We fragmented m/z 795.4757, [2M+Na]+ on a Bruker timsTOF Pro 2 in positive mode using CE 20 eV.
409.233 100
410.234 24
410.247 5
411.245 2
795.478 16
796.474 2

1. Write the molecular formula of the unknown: C20H30N6O2
